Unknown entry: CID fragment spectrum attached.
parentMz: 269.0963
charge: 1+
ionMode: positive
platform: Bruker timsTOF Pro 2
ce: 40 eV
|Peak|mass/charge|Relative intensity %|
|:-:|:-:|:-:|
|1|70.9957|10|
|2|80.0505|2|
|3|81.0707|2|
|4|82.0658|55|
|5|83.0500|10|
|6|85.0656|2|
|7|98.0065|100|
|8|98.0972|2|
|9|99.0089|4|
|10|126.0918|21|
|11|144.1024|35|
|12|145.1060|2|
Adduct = [M+H]+
Formula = C12H16N2O3S
Smiles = O=C(O)CC1CCN(C(=O)Cc2cscn2)CC1
